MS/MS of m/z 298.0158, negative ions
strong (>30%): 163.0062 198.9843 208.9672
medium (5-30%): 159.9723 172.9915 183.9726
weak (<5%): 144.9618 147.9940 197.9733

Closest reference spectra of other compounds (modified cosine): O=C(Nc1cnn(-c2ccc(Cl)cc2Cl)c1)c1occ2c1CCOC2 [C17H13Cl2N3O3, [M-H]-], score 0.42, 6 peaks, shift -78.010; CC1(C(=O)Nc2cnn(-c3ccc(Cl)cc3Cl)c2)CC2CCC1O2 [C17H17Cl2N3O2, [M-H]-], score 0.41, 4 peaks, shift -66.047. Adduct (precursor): [M-H]-. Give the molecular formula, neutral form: C12H11Cl2N3O2. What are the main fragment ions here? 208.9672 C9H3Cl2N2-, 172.9915 C9H2ClN2-, 144.9618 C6H3Cl2-. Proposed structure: CC(O)C(=O)Nc1cnn(-c2ccc(Cl)cc2Cl)c1. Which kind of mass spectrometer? Bruker timsTOF Pro 2. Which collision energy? 40 eV. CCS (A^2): 167.4.
